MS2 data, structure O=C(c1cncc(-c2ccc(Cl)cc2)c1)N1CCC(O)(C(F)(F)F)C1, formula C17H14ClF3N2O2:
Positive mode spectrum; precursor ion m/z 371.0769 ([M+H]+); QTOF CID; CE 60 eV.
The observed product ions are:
Tall (over 30%)	127.055 / 128.062 / 154.065 / 155.073 / 190.042 / 218.037
Medium (5 to 30%)	78.034 / 151.019 / 153.057 / 163.032 / 183.069 / 188.026 / 189.034 / 191.038
CCS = 189.2
